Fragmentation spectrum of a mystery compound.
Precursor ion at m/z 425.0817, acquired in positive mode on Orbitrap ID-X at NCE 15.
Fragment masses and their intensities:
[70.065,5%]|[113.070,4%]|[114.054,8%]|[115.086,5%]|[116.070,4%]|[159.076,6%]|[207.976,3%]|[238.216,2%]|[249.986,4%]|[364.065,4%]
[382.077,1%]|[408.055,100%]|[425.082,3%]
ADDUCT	[M+H]+
FORMULA	C17H21BrN4O4
NAME	EiM08-12025
SMILES	NC(=O)NCCCC(NC(=O)CCn1ccc2c(Br)cccc21)C(=O)O
